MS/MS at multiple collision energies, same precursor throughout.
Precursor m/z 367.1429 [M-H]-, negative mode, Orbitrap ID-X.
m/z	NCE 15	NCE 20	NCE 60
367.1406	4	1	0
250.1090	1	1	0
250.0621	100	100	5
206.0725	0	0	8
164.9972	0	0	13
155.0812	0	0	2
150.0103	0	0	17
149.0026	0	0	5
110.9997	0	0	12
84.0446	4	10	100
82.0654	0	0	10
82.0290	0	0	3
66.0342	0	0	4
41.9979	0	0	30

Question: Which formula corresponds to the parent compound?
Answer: C18H25ClN2O4
Question: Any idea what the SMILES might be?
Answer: COC(=O)CCCNC(=O)C(CC(C)C)NC(=O)c1ccc(Cl)cc1
